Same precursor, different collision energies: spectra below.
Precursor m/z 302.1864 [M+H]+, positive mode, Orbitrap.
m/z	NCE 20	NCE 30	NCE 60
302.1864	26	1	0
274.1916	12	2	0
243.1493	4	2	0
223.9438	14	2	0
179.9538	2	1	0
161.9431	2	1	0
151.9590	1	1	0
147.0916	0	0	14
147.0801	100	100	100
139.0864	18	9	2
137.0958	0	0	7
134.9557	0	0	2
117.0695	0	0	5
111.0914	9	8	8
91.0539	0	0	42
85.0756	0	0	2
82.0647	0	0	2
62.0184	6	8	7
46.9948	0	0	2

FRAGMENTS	274.1916 C16H24N3O+; 147.0916 C9H11N2+; 147.0801 C10H11O+; 139.0864 C7H11N2O+; 91.0539 C7H7+
FORMULA	C17H23N3O2
SMILES	O=C1CN(C2CN(C(=O)c3ccc(CCC)cc3)C2)CCN1
